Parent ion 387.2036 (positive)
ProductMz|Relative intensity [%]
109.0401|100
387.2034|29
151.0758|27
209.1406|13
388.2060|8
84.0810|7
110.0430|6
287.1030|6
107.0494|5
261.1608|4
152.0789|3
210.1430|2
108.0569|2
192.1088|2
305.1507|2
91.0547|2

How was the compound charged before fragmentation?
[M+H]+
Exact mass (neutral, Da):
386.1954
Which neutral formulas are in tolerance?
C13H26N10O2S (+0.6 ppm), C18H31N2O5P (-1.9 ppm), C10H27FN10O3S (-2.4 ppm), C20H26N4O4 (+2.4 ppm), C18H33F3OS2 (+9.9 ppm); 79 CHNOPSFCl formulas within 10 ppm
Q: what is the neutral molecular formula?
C20H26N4O4
Which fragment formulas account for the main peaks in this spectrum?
287.1030 C15H15N2O4+, 209.1406 C10H17N4O+, 151.0758 C9H11O2+, 109.0401 C5H5N2O+, 84.0810 C5H10N+
Notable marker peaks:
107.0494 = hydroxybenzyl; 84.0810 = tetrahydropyridinium (piperidine type)
Any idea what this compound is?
N-{1-[2-(3,4-dimethoxyphenyl)acetyl]piperidin-4-yl}-1-methyl-1H-pyrazole-4-carboxamide
Annotation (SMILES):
n1(C)cc(C(=O)NC2CCN(C(=O)Cc3ccc(OC)c(OC)c3)CC2)cn1
MS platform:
Bruker timsTOF Pro 2
Which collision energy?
stepped 20/40/60 eV
Collision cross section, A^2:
197.6
